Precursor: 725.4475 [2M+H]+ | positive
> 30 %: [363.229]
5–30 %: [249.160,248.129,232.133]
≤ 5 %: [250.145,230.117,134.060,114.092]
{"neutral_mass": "362.2206", "formula": "C20H30N2O4", "precursor_ion": "C40H61N4O8+", "smiles": "CC1CN(Cc2ccc(C(=O)NC(C)(C)CCC(=O)O)cc2)CC(C)O1", "instrument": "Bruker timsTOF Pro 2", "collision_energy": "20/40/60 eV combined", "ccs": "264.3"}
